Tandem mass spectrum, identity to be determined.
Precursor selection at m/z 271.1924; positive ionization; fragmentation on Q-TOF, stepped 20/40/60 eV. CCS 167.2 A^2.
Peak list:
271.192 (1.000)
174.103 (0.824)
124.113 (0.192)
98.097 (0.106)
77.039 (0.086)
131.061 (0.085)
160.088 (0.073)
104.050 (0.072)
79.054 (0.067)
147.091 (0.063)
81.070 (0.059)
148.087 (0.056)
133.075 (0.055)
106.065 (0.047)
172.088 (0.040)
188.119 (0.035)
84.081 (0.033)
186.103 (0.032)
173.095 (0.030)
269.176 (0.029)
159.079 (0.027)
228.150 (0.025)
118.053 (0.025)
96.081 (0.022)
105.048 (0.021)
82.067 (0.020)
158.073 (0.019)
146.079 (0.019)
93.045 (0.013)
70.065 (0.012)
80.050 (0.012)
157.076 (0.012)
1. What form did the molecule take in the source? [M+H]+
2. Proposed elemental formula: C16H22N4
3. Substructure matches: tertiary amine, aniline nitrogen, nitrile, pyridine, piperidine, piperazine
4. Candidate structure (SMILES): Cc1cc(C)c(C#N)c(N2CCN3CCCCC3C2)n1
